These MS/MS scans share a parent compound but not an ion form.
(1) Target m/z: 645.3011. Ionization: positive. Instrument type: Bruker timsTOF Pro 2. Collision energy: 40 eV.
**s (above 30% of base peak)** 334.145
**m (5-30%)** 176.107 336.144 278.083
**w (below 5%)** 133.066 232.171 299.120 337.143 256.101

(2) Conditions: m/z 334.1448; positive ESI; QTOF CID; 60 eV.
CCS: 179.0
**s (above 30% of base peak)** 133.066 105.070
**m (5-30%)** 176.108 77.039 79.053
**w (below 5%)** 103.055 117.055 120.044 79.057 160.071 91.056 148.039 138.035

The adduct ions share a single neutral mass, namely 311.1559 from 645.3011 as [2M+Na]+; 311.1556 from 334.1448 as [M+Na]+.
Question: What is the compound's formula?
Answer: C16H25NO3S
Question: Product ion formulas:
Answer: from the [2M+Na]+ precursor, 334.145 C16H25NNaO3S+; 278.083 C12H17NNaO3S+; 232.171 C15H22NO+; 176.107 C11H14NO+; 133.066 C9H9O+
Question: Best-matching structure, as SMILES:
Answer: Cc1cccc(C(=O)N(CCS(C)(=O)=O)C(C)(C)C)c1C
Question: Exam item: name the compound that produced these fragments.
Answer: N-tert-butyl-N-(2-methanesulfonylethyl)-2,3-dimethylbenzamide
